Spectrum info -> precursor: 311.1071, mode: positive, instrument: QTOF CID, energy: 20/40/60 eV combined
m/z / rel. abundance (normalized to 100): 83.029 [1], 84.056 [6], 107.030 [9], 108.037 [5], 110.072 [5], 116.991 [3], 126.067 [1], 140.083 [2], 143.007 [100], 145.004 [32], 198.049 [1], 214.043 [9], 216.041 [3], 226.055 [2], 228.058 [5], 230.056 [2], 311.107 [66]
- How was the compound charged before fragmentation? [M+H]+
- Monoisotopic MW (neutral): 310.0997
- The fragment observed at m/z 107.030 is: C7H4F+
- Molecular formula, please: C14H16ClFN4O
- SMILES: Cn1cnnc1C1CN(Cc2cccc(Cl)c2F)CCO1
- Substance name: 4-[(3-chloro-2-fluorophenyl)methyl]-2-(4-methyl-4H-1,2,4-triazol-3-yl)morpholine
